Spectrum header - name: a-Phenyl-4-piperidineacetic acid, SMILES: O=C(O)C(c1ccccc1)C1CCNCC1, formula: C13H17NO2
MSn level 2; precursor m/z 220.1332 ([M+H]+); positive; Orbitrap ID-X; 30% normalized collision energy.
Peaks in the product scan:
Peak: 70.0652 / 7 C4H8N+
Peak: 82.0652 / 73 C5H8N+
Peak: 91.0544 / 7 C7H7+
Peak: 132.0809 / 14
Peak: 145.1014 / 10 C11H13+
Peak: 174.1280 / 100 C12H16N+
Peak: 202.1231 / 8 C13H16NO+
Peak: 220.1337 / 24 C13H18NO2+
